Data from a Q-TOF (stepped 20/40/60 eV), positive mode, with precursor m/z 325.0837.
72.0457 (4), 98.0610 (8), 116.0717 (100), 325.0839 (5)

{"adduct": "[M+H]+", "formula": "C12H15F3N2O3S", "fragments": "116.0717 C5H10NO2+, 98.0610 C5H8NO+, 72.0457 C3H6NO+", "rdbe": "5", "smiles": "CC(O)C(=O)NCCN=S(=O)(c1ccccc1)C(F)(F)F"}
